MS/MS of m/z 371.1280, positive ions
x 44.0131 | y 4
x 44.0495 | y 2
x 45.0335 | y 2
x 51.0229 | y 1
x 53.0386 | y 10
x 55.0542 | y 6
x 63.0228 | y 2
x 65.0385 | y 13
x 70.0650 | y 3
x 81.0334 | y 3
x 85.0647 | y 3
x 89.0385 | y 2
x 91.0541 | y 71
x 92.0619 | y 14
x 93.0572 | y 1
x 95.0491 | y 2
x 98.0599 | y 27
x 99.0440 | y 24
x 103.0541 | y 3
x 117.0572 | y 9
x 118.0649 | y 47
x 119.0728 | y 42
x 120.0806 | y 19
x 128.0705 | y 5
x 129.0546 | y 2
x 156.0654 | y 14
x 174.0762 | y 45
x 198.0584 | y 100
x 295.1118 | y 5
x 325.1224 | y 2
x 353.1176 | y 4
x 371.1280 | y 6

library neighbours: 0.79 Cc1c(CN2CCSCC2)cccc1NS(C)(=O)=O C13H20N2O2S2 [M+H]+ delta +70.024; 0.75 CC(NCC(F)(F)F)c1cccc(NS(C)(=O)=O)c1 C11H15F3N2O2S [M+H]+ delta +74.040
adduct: [M+H]+
formula: C16H22N2O6S
smiles: CC(NC(=O)C1(C(=O)O)CCOCC1)c1cccc(NS(C)(=O)=O)c1
name: 4-{[1-(3-methanesulfonamidophenyl)ethyl]carbamoyl}oxane-4-carboxylic acid
instrument: Orbitrap ID-X, MSn scans merged into one pseudo-MS2
collision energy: merged NCE 15/20/40/60
